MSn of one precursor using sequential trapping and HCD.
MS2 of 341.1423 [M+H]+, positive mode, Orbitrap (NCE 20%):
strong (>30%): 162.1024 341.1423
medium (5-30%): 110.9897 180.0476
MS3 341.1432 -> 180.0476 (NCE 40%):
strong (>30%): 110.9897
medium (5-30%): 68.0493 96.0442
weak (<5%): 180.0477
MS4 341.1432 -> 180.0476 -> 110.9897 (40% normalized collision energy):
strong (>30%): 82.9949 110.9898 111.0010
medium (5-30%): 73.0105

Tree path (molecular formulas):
C18H21N4OS+ -(C9H11N3)-> C9H10NOS+ -(C4H7N)-> C5H3OS+
Question: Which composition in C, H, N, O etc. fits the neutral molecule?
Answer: C18H20N4OS
Question: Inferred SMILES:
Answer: C1CN(C(=O)c2ccsc2)CC1n1c(CCC)nc2cccnc21
Question: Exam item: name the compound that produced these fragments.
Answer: 3-{2-PROPYL-3H-IMIDAZO[4,5-B]PYRIDIN-3-YL}-1-(THIOPHENE-3-CARBONYL)PYRROLIDINE
